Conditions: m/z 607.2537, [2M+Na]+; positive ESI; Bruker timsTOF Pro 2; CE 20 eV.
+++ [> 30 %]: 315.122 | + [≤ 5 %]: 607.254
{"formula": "C17H16N4O", "precursor_ion": "C34H32N8NaO2+", "fragments": "315.122 C17H16N4NaO+"}
